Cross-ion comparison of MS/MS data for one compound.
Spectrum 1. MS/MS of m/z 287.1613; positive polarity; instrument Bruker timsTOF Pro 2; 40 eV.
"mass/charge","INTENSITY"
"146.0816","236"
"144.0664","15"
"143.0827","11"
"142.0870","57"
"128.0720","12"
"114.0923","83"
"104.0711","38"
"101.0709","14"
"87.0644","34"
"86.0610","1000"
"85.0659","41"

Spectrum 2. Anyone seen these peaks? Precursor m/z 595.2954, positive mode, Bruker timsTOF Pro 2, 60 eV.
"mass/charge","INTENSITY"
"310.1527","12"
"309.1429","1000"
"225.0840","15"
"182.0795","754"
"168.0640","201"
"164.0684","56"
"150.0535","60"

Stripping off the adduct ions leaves 286.1540 from 287.1613 as [M+H]+, 286.1531 from 595.2954 as [2M+Na]+.
formula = C13H22N2O5
fragments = from the [2M+Na]+ precursor, 309.1429 C13H22N2NaO5+; 182.0795 C7H13NNaO3+; 168.0640 C6H11NNaO3+; 164.0684 C7H11NNaO2+; 150.0535 C6H9NNaO2+
smiles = C(C(=O)O)C1COCCN1C(=O)CNC(=O)C(C)(C)C
